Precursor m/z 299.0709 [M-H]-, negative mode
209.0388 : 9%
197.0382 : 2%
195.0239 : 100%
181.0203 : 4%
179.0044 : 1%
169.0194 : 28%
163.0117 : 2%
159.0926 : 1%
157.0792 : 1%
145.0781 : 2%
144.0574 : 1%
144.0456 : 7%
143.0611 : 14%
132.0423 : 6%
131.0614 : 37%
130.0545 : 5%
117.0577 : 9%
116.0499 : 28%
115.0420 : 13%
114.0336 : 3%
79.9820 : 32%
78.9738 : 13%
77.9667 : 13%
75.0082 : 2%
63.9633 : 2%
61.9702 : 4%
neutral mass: 300.0780
formula: C12H16N2O5S
smiles: O(CCN1CCc2ccc(S(N)(=O)=O)cc21)CC(=O)O
name: 2-[2-(6-sulfamoyl-2,3-dihydro-1H-indol-1-yl)ethoxy]acetic acid
instrument: Bruker timsTOF Pro 2
collision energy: 60 eV
ccs: 163.5
